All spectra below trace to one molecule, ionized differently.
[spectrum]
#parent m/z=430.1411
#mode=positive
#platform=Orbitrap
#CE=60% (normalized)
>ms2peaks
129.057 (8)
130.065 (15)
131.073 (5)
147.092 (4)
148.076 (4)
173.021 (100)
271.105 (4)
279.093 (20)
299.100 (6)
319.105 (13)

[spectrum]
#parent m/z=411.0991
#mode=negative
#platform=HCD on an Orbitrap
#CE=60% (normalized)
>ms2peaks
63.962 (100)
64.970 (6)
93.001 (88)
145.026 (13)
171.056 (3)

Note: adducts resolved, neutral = 412.1073 from 430.1411 as [M+NH4]+; 412.1064 from 411.0991 as [M-H]-.
1. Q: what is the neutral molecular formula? C19H19F3N2O3S
2. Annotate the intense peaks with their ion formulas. from the [M+NH4]+ precursor, 319.105 C17H14F3N2O+, 279.093 C17H12FN2O+, 173.021 C8H4F3O+, 130.065 C9H8N+, 129.057 C9H7N+
3. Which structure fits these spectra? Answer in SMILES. CCS(=O)(=O)N1CCCc2cc(NC(=O)c3ccccc3C(F)(F)F)ccc21
